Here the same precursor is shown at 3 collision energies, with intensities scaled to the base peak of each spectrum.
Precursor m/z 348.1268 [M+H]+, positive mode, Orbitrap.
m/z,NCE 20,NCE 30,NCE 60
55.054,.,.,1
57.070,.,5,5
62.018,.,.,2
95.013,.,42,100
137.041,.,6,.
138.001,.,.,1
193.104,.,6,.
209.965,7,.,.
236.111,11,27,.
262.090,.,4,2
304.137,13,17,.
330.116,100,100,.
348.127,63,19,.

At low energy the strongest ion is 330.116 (C18H20NO3S+), but at high energy 95.013 (C5H3O2+) outgrows it.
Question: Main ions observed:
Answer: 330.116 C18H20NO3S+; 304.137 C17H22NO2S+; 236.111 C13H18NOS+; 95.013 C5H3O2+
Question: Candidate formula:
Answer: C18H21NO4S
Question: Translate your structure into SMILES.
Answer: CC(C)(C)C1CCc2c(sc(NC(=O)c3ccco3)c2C(=O)O)C1
Question: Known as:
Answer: CaCCinh-A01
